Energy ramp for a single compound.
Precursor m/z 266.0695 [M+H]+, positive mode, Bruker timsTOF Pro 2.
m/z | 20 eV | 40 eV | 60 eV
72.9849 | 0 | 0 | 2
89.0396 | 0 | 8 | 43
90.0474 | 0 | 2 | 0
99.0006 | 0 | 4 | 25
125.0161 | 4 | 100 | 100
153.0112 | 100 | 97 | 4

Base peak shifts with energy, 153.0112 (C8H6ClO+) first, then 125.0161 (C7H6Cl+) at the top of the ramp.
- What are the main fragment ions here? 153.0112 C8H6ClO+, 125.0161 C7H6Cl+, 89.0396 C7H5+
- What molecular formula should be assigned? C12H12ClN3O2
- Inferred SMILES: Cc1nc(CNC(=O)c2ccc(C)c(Cl)c2)no1
